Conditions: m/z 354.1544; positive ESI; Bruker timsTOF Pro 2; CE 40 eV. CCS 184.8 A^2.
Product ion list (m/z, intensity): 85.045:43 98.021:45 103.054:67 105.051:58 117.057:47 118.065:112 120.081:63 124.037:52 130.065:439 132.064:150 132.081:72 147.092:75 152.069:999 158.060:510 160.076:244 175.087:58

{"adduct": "[M+H]+", "formula": "C16H18F3N5O", "groups": "amide; primary amine; benzene ring; piperidine; trifluoromethyl", "smiles": "Cc1cccc(-n2cc(C(=O)N3CC(N)CCC3C(F)(F)F)nn2)c1", "name": "1-[1-(3-methylphenyl)-1H-1,2,3-triazole-4-carbonyl]-6-(trifluoromethyl)piperidin-3-amine"}
